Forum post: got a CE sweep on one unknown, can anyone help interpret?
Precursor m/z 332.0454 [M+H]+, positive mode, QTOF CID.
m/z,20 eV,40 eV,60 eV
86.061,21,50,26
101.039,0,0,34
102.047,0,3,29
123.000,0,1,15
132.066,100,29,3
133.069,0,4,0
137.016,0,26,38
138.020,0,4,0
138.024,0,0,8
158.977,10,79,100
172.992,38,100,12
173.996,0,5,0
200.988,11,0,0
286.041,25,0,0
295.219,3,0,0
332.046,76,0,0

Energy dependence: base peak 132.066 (C5H10NO3+) at low CE -> 158.977 (C7H5Cl2+) at high CE.
Question: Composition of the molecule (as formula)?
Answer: C14H15Cl2NO4
Question: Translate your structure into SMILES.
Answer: O=C(O)C1CN(C(=O)CCc2ccc(Cl)cc2Cl)CCO1
